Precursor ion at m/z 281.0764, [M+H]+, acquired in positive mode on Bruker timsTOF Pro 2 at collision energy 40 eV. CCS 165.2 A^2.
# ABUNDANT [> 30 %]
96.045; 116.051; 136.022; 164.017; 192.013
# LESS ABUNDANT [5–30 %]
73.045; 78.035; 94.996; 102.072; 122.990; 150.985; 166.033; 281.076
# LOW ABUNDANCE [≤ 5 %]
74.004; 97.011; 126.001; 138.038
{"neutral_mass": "280.0682", "formula": "C13H13FN2O2S", "fragments": "192.013 C9H6NO2S+; 116.051 C5H7FNO+; 96.045 C5H6NO+; 73.045 C4H6F+", "smiles": "c1oc(-c2csc(C)n2)cc1C(=O)N1CCC(F)C1"}
